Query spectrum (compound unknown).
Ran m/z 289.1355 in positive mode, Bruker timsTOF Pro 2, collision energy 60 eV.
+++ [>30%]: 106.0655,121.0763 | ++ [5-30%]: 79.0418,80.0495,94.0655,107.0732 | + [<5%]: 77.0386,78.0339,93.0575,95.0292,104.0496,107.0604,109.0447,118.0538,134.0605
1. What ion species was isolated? [M+H]+
2. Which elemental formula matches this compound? C16H17FN2O2
3. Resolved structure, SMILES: CC(Oc1cccc(F)c1)C(=O)NC(C)c1ccncc1
4. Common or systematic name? 2-(3-fluorophenoxy)-N-[1-(pyridin-4-yl)ethyl]propanamide
